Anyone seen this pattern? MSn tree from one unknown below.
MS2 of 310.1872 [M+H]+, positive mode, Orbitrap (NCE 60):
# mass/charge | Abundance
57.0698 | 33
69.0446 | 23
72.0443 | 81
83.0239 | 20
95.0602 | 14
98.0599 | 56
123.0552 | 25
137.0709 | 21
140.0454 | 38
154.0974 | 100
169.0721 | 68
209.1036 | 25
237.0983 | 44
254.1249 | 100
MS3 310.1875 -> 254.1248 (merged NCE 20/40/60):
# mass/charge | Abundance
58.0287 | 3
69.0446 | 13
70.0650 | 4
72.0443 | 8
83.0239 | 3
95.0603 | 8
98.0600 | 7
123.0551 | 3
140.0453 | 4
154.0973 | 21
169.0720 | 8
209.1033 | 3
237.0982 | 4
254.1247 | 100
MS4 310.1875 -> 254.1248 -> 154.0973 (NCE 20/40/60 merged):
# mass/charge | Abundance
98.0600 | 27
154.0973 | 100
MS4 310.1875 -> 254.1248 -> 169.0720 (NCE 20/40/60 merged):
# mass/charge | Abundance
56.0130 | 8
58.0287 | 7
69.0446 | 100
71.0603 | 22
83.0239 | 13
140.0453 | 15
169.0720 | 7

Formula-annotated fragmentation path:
C14H24N5O3+ -(C4H8)-> C10H16N5O3+ -(C4H7NO)-> C6H9N4O2+
1. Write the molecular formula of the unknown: C14H23N5O3
2. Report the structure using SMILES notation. O(C)c1nc(OC)nc(N2CCC(C(=O)NC(C)(C)C)C2)n1
3. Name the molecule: N-tert-butyl-1-(4,6-dimethoxy-1,3,5-triazin-2-yl)pyrrolidine-3-carboxamide
